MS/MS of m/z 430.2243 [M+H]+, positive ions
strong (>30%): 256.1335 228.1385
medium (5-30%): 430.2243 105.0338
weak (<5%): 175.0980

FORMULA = C25H27N5O2
PRECURSOR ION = C25H28N5O2+
DIAGNOSTIC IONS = 105.0338 = benzoyl
GROUPS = amide; benzene ring; pyrrolidine
SMILES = c1ccccc1C(=O)N1C(C(=O)Nc2cccc(-c3nncn3C)c2)CC2CCCCC21
INSTRUMENT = Orbitrap ID-X
COLLISION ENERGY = NCE 20%
